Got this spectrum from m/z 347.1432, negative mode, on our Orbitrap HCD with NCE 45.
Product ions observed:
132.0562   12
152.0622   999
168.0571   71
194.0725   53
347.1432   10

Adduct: [M-H]-
Neutral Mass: 348.1510
Fragments: 152.0622 C7H7FN3-
Formula: C16H18F2N6O
Rdbe: 10
Smiles: Cc1nc(N2CCN(c3ncnc(C4CC4)c3F)CC2)[nH]c(=O)c1F
Name: 2-[4-(6-cyclopropyl-5-fluoropyrimidin-4-yl)piperazin-1-yl]-5-fluoro-6-methyl-3,4-dihydropyrimidin-4-one
